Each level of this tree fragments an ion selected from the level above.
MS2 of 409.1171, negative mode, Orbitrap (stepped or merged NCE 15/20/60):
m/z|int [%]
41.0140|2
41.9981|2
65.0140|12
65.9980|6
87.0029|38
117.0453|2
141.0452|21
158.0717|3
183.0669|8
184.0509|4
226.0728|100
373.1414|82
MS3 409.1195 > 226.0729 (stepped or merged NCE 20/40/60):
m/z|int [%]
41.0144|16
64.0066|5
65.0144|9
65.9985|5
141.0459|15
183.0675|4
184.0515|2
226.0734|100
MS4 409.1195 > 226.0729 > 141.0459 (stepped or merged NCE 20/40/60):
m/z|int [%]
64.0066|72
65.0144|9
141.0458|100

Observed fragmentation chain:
C20H18ClN6O2- -(C9H10ClNO)-> C11H8N5O-
Question: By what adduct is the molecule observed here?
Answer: [M+Cl]-
Question: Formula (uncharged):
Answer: C20H18N6O2
Question: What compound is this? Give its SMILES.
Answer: NC(=O)CC(Nc1nc2c(cnn2-c2ccccc2)c(=O)[nH]1)c1ccccc1
